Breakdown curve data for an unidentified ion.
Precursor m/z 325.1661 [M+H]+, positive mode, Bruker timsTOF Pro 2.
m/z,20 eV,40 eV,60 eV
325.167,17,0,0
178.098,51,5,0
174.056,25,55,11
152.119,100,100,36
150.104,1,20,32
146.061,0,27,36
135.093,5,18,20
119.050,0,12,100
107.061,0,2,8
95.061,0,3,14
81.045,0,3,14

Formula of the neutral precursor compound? C18H20N4O2. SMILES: COc1ccc2[nH]c(C(=O)N3CCC(c4ccn[nH]4)CC3)cc2c1.
